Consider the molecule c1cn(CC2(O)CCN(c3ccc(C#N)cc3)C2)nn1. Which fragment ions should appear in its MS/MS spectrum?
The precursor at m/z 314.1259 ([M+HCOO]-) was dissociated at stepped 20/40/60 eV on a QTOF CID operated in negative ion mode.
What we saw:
- ABUNDANT (> 30 %): 185.072
- LESS ABUNDANT (5–30 %): 68.026,102.035,268.119
- LOW ABUNDANCE (≤ 5 %): 130.066,143.061,157.077,314.126
